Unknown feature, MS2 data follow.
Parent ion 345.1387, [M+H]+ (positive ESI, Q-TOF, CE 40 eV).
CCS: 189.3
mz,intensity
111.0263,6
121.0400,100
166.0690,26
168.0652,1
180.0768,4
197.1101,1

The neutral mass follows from [M+H]+ as 345.1387 - 1.0073 = 344.1314 Da.
Mass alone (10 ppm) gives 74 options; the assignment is C17H20N4O2S, error +2.1 ppm, RDBE 10.
With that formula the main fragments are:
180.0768 C8H10N3O2+, loss of C9H11NS
166.0690 C9H12NS+, loss of C8H9N3O2
121.0400 C6H5N2O+, loss of C11H16N2OS
111.0263 C6H7S+, loss of C11H14N4O2
Conclusion: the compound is CCc1nc2c(s1)C(N(C)C(=O)C(=O)Nc1cccnc1)CCC2, formula C17H20N4O2S.
